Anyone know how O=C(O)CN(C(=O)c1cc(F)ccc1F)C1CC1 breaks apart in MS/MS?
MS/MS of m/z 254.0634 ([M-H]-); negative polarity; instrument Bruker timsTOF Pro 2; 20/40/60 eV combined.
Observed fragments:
73.007 163
93.014 999
113.020 818
149.028 522
150.035 285
162.072 660
175.044 146
190.067 682
